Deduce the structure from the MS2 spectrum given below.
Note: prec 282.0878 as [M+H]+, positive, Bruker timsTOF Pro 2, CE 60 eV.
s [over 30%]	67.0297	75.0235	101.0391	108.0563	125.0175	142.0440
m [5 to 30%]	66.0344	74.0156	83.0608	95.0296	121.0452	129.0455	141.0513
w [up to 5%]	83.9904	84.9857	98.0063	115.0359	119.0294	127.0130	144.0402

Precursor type [M+H]+; M(neutral) = 282.0878 - 1.0073 = 281.0805 Da.
Accurate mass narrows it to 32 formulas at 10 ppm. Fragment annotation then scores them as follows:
C7H13ClFN7O2 +0.7 ppm, 93%
C8H11N9OS -0.7 ppm, 93%
C12H12FN3O4 -2.4 ppm, 86%
C13H13F2N3S +2.5 ppm, 100%
C8H8FN9O2 +7.2 ppm, 86%
Discriminating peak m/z 121.0452: C13H13F2N3S explains as C8H6F+; C8H11N9OS has no candidate.
The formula C13H13F2N3S best accounts for the observed fragments, at +2.5 ppm and RDBE 8.
Taking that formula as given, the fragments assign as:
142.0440 C5H8N3S+, loss of C8H6F2
125.0175 C5H5N2S+, loss of C8H9F2N
121.0452 C8H6F+, loss of C5H8FN3S
108.0563 C5H6N3+, loss of C8H8F2S
101.0391 C8H5+, loss of C5H9F2N3S
95.0296 C6H4F+, loss of C7H10FN3S
75.0235 C6H3+, loss of C7H11F2N3S
Matched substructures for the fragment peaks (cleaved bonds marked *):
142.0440 *Sc1nc(C)cc(N)n1
125.0175 *Sc1nc(*)cc(C)n1
108.0563 *c1nc(C)cc(N)n1
Compound: 2-{[1-(2,6-difluorophenyl)ethyl]sulfanyl}-6-methylpyrimidin-4-amine. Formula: C13H13F2N3S. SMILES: Cc1cc(N)nc(SC(C)c2c(F)cccc2F)n1.
